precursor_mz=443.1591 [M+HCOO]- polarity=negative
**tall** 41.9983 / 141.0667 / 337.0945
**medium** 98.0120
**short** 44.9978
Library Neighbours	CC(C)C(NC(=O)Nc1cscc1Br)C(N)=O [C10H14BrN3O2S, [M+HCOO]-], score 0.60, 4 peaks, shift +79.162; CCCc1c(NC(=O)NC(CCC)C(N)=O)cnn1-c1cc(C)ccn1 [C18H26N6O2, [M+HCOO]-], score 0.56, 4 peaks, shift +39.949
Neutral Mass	398.1608
Candidate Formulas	C19H27ClN2O5 (+0.1 ppm), C25H25ClF2 (-1.0 ppm), C11H24F2N10S2 (+3.5 ppm); 65 CHNOPSFCl formulas within 5 ppm
Formula	C19H27ClN2O5
Fragments	337.0945 C16H18ClN2O4-; 141.0667 C6H9N2O2-; 41.9983 CNO-
Smiles	COC(=O)CC(NC(=O)C(NC(=O)OC(C)C)C(C)C)c1ccc(Cl)cc1
Name	(S,S)-Valifenalate
Instrument	Orbitrap ID-X, MSn scans merged into one pseudo-MS2
Collision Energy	NCE 15/20/40/60 merged
